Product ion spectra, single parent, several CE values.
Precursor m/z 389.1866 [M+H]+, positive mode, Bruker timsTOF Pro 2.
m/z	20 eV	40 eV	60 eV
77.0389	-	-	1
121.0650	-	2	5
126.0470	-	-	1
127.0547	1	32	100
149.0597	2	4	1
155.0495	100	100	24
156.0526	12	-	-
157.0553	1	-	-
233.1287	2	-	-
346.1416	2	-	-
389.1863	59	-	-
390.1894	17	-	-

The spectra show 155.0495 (C11H7O+) as the strongest signal at low energy, with 127.0547 (C10H7+) taking its place at high energy.
fragments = 155.0495 C11H7O+; 127.0547 C10H7+
formula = C24H24N2O3
smiles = COC(=O)c1ccc(CN2CCN(C(=O)c3ccc4ccccc4c3)CC2)cc1
name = methyl 4-{[4-(naphthalene-2-carbonyl)piperazin-1-yl]methyl}benzoate
